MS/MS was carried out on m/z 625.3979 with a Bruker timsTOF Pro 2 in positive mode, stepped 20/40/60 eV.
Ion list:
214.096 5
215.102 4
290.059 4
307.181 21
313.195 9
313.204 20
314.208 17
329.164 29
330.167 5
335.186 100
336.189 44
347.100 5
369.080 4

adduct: [2M+H]+
neutral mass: 312.1950
formula: C18H24N4O
fragments: 313.204 C18H25N4O+; 214.096 C12H12N3O+
smiles: N(Cc1cccc(-c2cnn(C)c2)c1)C(=O)N(CCC)C1CC1
